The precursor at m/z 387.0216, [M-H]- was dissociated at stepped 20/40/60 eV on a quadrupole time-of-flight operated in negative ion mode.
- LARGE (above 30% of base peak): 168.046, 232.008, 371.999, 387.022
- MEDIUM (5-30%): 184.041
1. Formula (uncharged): C18H13ClN2O4S
2. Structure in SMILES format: c1cc(OC)c(Cl)cc1NS(=O)(=O)c1ccc2c3c(cccc13)C(=O)N2
